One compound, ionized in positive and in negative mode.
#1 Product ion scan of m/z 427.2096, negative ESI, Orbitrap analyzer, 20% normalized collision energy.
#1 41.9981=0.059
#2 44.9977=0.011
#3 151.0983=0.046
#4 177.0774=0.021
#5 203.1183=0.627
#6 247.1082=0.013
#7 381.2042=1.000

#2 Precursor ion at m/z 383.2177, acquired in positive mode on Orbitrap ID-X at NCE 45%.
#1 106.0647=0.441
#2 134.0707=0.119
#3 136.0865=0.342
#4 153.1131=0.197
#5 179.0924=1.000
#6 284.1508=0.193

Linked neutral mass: 382.2114 from 427.2096 as [M+HCOO]-, 382.2104 from 383.2177 as [M+H]+
Which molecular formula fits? C20H26N6O2. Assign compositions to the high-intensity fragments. from the [M+HCOO]- precursor, 381.2042 C20H25N6O2-; 203.1183 C12H15N2O-; 151.0983 C7H11N4-; 41.9981 CNO-. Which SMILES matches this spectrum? C1CC(NC(=O)Nc2cccc(CN3CCCCC3=O)c2)Cn2c(C)nnc21.
